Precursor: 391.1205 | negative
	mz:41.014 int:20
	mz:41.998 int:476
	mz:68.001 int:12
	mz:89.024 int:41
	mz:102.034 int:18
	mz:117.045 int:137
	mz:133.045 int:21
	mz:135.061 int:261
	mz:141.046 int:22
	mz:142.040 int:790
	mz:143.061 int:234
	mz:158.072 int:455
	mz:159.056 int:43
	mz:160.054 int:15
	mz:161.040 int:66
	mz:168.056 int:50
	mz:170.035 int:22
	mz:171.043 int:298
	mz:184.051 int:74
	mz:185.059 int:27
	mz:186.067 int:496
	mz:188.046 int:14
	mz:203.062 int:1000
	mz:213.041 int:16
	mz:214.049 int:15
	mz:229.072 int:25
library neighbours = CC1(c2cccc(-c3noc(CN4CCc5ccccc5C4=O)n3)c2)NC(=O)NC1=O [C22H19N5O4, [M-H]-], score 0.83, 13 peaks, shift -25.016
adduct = [M-H]-
formula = C21H17FN4O3
fragments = 186.067 C10H8N3O-, 158.072 C9H8N3-, 41.998 CNO-
smiles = CC1(c2cccc(-c3noc(C4CC4c4ccc(F)cc4)n3)c2)NC(=O)NC1=O
instrument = Orbitrap ID-X
collision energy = 60% (normalized)
